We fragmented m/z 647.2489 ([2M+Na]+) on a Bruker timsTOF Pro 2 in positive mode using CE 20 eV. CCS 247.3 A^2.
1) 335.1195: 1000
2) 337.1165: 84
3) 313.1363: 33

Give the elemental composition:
C18H20N2OS
